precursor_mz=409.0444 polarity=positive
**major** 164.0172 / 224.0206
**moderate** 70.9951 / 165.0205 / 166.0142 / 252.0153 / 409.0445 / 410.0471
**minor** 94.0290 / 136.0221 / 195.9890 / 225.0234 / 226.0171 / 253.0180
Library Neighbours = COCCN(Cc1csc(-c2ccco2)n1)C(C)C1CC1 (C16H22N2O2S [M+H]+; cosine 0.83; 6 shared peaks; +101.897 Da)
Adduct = [M+H]+
Neutral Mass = 408.0369
Candidate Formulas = C18H17ClN2O3S2 (+0.5 ppm), C13H12ClF3N6O2S (-2.9 ppm), C10H17F5O7S2 (+8.7 ppm); 281 CHNOPSFCl formulas within 10 ppm
Formula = C18H17ClN2O3S2
Precursor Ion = C18H18ClN2O3S2+
Rdbe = 11
Smiles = COc1ccc(NC(=O)C(C)SCc2csc(-c3ccco3)n2)cc1Cl
Instrument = Bruker timsTOF Pro 2
Collision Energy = 20/40/60 eV combined
Ccs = 188.0
